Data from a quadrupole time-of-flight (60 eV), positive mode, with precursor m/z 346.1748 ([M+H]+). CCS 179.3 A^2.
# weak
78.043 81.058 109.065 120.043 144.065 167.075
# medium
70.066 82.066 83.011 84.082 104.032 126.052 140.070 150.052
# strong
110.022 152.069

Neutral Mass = 345.1664
Formula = C16H22F3N3O2
Groups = amide; methoxy; tertiary amine; benzene ring; trifluoromethyl
Smiles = C(C(=O)Nc1cccc(OC)c1)N1CCCN(CC(F)(F)F)CC1
